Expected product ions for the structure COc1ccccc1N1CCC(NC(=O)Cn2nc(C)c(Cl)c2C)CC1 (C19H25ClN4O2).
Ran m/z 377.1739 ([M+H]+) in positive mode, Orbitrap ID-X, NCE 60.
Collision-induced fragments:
S [> 30 %]: m/z 55.0540 [C4H7+] / 121.0519 / 136.0754 [C8H10NO+] / 143.0367 [C6H8ClN2+] / 162.0909 [C10H12NO+] / 174.0909 [C11H12NO+]
M [5–30 %]: m/z 120.0440 [C7H6NO+] / 133.0524 / 134.0594 [C8H8NO+] / 170.0472 [C7H9ClN3+] / 190.1225 [C12H16NO+]
